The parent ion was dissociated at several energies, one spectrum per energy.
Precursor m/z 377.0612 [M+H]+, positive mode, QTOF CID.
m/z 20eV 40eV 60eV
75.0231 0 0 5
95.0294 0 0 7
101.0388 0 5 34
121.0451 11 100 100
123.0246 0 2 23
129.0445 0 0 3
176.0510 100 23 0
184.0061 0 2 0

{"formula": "C17H13FN2O5S", "smiles": "NS(=O)(=O)c1ccc(C(=O)OCc2ncc(-c3ccc(F)cc3)o2)cc1", "name": "[5-(4-fluorophenyl)-1,3-oxazol-2-yl]methyl 4-sulfamoylbenzoate"}
